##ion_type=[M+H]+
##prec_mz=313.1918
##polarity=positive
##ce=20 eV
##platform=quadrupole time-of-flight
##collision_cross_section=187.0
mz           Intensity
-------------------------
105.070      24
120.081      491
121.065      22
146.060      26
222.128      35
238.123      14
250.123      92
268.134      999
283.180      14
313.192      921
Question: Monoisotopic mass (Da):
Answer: 312.1838
Question: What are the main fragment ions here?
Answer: 268.134 C17H18NO2+; 250.123 C17H16NO+; 120.081 C8H10N+
Question: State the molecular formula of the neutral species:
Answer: C19H24N2O2
Question: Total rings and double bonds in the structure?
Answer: 9
Question: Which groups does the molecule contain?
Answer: amide, alcohol, tertiary amine, benzene ring
Question: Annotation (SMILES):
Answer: CN(C)CCc1ccc(NC(=O)C(CO)c2ccccc2)cc1
Question: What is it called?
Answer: N-{4-[2-(dimethylamino)ethyl]phenyl}-3-hydroxy-2-phenylpropanamide
